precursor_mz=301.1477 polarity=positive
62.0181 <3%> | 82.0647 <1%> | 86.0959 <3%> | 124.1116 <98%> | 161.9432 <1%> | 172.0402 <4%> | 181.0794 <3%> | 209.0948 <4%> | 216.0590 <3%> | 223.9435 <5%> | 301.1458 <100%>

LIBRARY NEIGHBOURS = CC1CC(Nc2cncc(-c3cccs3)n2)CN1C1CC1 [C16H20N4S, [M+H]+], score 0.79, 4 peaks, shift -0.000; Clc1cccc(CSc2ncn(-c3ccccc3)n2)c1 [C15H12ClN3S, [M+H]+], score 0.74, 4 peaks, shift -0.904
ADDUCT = [M+H]+
FORMULA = C16H20N4S
PRECURSOR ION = C16H21N4S+
GROUPS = tertiary amine, benzene ring, pyrrolidine
SMILES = CC1CC(Nc2nc(-c3ccccc3)ns2)CN1C1CC1
INSTRUMENT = Orbitrap ID-X
COLLISION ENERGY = NCE 20
